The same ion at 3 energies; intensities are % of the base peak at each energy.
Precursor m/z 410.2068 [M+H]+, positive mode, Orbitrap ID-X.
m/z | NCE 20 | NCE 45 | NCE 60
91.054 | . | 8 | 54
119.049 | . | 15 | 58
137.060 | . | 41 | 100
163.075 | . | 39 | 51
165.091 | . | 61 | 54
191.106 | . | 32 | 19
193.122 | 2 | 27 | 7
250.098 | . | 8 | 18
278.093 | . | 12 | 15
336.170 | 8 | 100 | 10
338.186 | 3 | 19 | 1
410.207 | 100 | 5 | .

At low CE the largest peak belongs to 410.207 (C23H28N3O4+); by high CE, 137.060 (C8H9O2+) is largest.
Question: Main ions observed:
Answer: 338.186 C20H24N3O2+, 336.170 C20H22N3O2+, 193.122 C12H17O2+, 191.106 C12H15O2+, 165.091 C10H13O2+, 163.075 C10H11O2+, 137.060 C8H9O2+, 119.049 C8H7O+
Question: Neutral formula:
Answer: C23H27N3O4
Question: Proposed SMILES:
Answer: C(CNc1nc(C(=O)OCC)nc2ccccc12)c1ccc(OCC)c(OCC)c1
